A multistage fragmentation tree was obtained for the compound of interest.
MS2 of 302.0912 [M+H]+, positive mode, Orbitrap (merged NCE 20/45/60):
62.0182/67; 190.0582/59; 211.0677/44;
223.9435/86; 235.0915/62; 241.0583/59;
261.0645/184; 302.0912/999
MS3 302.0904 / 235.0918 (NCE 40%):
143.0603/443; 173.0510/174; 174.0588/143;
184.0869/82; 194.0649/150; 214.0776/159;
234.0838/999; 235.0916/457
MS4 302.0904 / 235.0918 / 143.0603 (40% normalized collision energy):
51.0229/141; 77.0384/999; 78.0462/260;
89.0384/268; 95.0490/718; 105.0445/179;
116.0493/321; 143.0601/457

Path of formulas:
C13H12F4N3O+, minus CHF2O gives C12H11F2N3+
{"formula": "C13H11F4N3O", "smiles": "Cc1nc(Nc2ccc(OC(F)F)cc2)cc(C(F)F)n1"}
